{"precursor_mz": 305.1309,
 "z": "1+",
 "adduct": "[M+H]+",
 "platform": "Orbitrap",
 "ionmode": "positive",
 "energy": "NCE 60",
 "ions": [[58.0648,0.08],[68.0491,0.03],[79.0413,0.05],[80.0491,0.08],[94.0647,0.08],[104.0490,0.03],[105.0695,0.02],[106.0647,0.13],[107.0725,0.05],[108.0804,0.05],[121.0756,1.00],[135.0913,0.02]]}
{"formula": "C16H20N2O2S", "groups": "sulfonamide, benzene ring, pyridine", "smiles": "Cc1ccc(C)c(S(=O)(=O)N(C)C(C)c2cccnc2)c1"}
